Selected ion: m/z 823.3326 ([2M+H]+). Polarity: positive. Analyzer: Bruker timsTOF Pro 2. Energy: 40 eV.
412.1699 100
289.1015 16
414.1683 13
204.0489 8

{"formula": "C22H25N3O3S", "precursor_ion": "C44H51N6O6S2+", "groups": "amide; methoxy; benzene ring; pyridine; thiophene", "smiles": "C(=O)(c1sc2nc(C)cc(C)c2c1C)N(CC)CC(=O)Nc1cccc(OC)c1", "name": "2-(N-ethyl-1-{3,4,6-trimethylthieno[2,3-b]pyridin-2-yl}formamido)-N-(3-methoxyphenyl)acetamide"}
